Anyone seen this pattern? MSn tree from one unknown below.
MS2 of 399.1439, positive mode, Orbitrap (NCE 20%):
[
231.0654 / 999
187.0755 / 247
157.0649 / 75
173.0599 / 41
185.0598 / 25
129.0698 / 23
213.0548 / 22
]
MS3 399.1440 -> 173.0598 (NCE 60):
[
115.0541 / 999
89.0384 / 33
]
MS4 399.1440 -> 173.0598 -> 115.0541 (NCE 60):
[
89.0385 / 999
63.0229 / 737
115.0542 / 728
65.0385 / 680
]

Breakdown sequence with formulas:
C22H23O7+ -(C11H14O5)-> C11H9O2+ -(C2H2O2)-> C9H7+
adduct: [M+H]+
formula: C22H22O7
smiles: COc1cc(C2c3cc4c(cc3CC3COC(=O)C32)OCO4)cc(OC)c1OC
name: Deoxypodophyllotoxin
